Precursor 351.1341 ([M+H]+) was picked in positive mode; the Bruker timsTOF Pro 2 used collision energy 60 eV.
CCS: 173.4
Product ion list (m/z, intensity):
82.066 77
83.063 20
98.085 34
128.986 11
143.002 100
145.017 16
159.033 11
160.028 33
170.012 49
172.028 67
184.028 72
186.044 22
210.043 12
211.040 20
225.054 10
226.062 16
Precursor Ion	C15H20ClN6O2+
Fragments	184.028 C7H7ClN3O+, 143.002 C5H4ClN2O+, 82.066 C5H8N+
Formula	C15H19ClN6O2
Smiles	COc1ncc(Cl)c(N2CCN(C)C(c3nc(C4CC4)no3)C2)n1
